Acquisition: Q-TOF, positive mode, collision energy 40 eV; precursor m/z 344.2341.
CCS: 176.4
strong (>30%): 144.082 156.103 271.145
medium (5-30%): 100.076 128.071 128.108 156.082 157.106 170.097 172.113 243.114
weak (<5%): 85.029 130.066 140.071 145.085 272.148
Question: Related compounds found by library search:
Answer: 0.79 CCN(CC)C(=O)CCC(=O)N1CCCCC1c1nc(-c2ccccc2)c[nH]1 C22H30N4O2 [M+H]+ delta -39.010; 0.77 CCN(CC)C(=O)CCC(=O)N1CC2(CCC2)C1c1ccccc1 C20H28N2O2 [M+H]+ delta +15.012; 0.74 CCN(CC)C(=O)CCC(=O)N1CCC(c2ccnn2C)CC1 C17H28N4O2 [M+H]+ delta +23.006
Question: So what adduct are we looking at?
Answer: [M+H]+
Question: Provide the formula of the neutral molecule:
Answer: C20H29N3O2
Question: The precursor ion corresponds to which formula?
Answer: C20H30N3O2+
Question: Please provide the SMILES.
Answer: N12CCCN(C(=O)CCC(=O)N(CC)CC)CC1Cc1ccccc12
